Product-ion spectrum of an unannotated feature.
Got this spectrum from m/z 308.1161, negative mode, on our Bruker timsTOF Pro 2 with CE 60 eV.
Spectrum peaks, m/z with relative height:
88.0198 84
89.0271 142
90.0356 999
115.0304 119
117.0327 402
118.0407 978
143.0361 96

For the [M-H]- case the neutral comes to 308.1161 + 1.0073 = 309.1234 Da.
10 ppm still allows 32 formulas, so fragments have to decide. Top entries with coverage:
C16H15N5O2 +2.6 ppm, 100%
C11H16ClN9 +5.4 ppm, 100%
C11H13F2N9 -9.1 ppm, 100%
Explained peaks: C16H15N5O2 ties C11H16ClN9. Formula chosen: C16H15N5O2 (+2.6 ppm, RDBE 12).
Fragment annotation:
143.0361 C7H3N4-, loss of C9H11NO2
118.0407 C6H4N3-, loss of C10H10N2O2
117.0327 C8H5O-, loss of C8H9N5O
90.0356 C6H4N-, loss of C10H10N4O2
89.0271 C6H3N-, loss of C10H11N4O2
88.0198 C6H2N-, loss of C10H12N4O2
Fragment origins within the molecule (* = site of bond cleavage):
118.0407 *c1ccc2[nH]nnc2c1
90.0356 *Nc1ccc(*)cc1
89.0271 *Nc1ccc(*)cc1
88.0198 *Nc1ccc(*)cc1
Annotated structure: N-[(4-acetamidophenyl)methyl]-1H-1,2,3-benzotriazole-5-carboxamide (C16H15N5O2), CC(=O)Nc1ccc(CNC(=O)c2ccc3[nH]nnc3c2)cc1
